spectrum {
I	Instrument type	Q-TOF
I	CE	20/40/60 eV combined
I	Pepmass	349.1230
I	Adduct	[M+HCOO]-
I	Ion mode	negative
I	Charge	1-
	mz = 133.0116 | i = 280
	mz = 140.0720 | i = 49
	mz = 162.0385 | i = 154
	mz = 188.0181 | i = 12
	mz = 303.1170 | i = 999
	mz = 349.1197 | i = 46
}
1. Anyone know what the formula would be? C16H20N2O2S
2. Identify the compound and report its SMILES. O=C(NCc1cc2ccccc2s1)NC1CCCC(O)C1
3. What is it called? 3-[(1-benzothiophen-2-yl)methyl]-1-(3-hydroxycyclohexyl)urea
